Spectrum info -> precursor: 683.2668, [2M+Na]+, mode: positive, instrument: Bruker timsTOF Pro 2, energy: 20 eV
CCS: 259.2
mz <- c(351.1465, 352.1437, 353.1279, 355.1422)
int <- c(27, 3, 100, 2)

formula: C18H19FN2O3
